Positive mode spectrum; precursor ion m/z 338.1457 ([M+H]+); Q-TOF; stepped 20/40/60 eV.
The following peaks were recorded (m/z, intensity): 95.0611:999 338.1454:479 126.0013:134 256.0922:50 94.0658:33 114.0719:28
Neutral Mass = 337.1373
Precursor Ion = C15H21FN5OS+
Formula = C15H20FN5OS
Rdbe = 8
Groups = amide, tertiary amine, pyrrolidine, imidazole
Smiles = Cc1nscc1C(=O)NCC1CC(F)CN1Cc1nccn1C
